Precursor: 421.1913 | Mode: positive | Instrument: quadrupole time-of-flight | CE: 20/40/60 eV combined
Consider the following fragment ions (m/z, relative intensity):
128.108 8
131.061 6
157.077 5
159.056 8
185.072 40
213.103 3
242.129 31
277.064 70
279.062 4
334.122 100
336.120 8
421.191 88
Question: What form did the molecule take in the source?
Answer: [M+H]+
Question: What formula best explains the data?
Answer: C20H28N4O4S
Question: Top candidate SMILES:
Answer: Cc1nc2cc(C(=O)NC(C)CN3CCOCC3)ccc2n1C1CCS(=O)(=O)C1
